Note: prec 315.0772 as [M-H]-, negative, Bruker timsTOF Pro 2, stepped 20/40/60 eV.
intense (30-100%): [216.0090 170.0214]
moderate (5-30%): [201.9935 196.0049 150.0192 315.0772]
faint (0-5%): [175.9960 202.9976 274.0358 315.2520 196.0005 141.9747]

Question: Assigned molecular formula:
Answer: C14H15F3N2OS
Question: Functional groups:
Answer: amide; nitrile; thioether; benzene ring; trifluoromethyl
Question: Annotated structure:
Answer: CC(C)(C)NC(=O)CSc1ccc(C#N)c(C(F)(F)F)c1
Question: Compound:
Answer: N-tert-butyl-2-{[4-cyano-3-(trifluoromethyl)phenyl]sulfanyl}acetamide
